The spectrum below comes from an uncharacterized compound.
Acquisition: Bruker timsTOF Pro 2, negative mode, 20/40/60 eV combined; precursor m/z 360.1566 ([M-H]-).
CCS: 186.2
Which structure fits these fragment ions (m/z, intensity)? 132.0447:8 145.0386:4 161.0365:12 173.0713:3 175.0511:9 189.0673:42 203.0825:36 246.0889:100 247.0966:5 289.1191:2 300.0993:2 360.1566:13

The [M-H]- assignment implies a neutral mass of 360.1566 + 1.0073 = 361.1639 Da.
Of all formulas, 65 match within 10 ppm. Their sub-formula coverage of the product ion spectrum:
C18H23N3O5 +0.3 ppm, 100%
C16H25F2N3O2S +0.9 ppm, 100%
C11H23N9O3S -1.6 ppm, 100%
C11H20FN9O4 +4.6 ppm, 100%
C9H22F3N9OS +5.2 ppm, 100%
Candidate C18H23N3O5 preferred (+0.3 ppm, RDBE 9); candidates such as C11H23N9O3S achieve the same coverage only with more heteroatom kinds.
Breaking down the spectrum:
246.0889 C12H12N3O3-, loss of C6H10O2
203.0825 C11H11N2O2-, loss of C7H11NO3
189.0673 C10H9N2O2-, loss of C8H13NO3
175.0511 C9H7N2O2-, loss of C9H15NO3
161.0365 C8H5N2O2-, loss of C10H17NO3
Bond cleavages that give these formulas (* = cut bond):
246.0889 *NC(=O)Cn1c(=O)n(CC)c(=O)c2ccccc21
203.0825 *Cn1c(=O)n(CC)c(=O)c2ccccc21
189.0673 *n1c(=O)n(CC)c(=O)c2ccccc21
161.0365 *n1c(=O)c2ccccc2n(*)c1=O
Structure: CC(C)OC(=O)CCNC(=O)Cn1c(=O)n(CC)c(=O)c2ccccc21 (C18H23N3O5).
